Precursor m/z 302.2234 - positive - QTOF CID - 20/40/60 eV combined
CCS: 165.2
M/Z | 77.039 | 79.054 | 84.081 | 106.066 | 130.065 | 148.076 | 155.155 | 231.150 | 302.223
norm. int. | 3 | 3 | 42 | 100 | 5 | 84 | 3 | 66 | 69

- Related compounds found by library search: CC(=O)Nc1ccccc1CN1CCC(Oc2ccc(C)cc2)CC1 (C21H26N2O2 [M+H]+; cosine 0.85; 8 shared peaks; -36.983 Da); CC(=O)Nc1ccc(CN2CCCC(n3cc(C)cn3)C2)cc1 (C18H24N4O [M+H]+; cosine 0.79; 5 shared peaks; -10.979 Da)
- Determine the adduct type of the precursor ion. [M+H]+
- Mass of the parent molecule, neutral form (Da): 301.2154
- Molecular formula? C18H27N3O
- Assign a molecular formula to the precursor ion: C18H28N3O+
- Which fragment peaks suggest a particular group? 77.039 = phenyl
- Propose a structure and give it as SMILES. CC(=O)Nc1ccccc1CN1CCCC1CN1CCCC1
- What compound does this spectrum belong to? N-[2-({2-[(pyrrolidin-1-yl)methyl]pyrrolidin-1-yl}methyl)phenyl]acetamide
